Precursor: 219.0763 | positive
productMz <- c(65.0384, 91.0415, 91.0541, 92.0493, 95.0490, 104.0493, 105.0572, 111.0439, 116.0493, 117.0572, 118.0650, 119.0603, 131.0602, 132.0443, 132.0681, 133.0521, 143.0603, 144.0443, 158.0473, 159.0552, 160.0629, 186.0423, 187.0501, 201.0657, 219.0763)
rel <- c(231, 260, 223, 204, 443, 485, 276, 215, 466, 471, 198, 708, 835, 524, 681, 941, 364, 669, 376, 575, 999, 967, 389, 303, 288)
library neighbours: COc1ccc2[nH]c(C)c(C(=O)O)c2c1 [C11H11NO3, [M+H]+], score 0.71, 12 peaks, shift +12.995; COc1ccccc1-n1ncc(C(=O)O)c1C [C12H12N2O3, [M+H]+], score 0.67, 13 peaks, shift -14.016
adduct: [M+H]+
formula: C11H10N2O3
precursor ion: C11H11N2O3+
fragments: 186.0423 C10H6N2O2+, 160.0629 C9H8N2O+, 131.0602 C8H7N2+
smiles: COc1c(C(=O)O)cnn1-c1ccccc1
instrument: Orbitrap ID-X
collision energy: NCE 45%
